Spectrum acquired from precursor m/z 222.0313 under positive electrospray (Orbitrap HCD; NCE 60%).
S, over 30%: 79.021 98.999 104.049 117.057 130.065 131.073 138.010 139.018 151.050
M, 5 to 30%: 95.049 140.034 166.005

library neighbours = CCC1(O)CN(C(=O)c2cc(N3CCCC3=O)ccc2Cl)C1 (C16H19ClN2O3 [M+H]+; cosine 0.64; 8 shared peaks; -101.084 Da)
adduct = [M+H-H2O]+
neutral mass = 239.0349
candidate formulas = C9H12ClF2NS (-0.5 ppm), C11H10ClNO3 (-1.4 ppm), C5H11ClN5O2P (+2.9 ppm), C10H2FN7 (-4.1 ppm); 10 CHNOPSFCl formulas within 5 ppm
formula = C11H10ClNO3
fragments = 139.018 C10H3O+, 138.010 C7H5ClN+, 130.065 C9H8N+, 117.057 C8H7N+, 104.049 C7H6N+
name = 2-CHLORO-5-(2-OXOPYRROLIDIN-1-YL)BENZOIC ACID
smiles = O=C(O)c1cc(N2CCCC2=O)ccc1Cl
